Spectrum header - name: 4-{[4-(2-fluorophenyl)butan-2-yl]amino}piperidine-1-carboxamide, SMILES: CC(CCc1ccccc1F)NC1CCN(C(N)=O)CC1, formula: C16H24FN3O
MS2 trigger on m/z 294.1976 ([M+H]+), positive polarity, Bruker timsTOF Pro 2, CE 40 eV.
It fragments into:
67.0553:5 73.0402:4 82.0659:11 84.0816:76 99.0561:19 109.0454:100 110.0608:16 127.0872:67
Ion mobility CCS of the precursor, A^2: 163.8
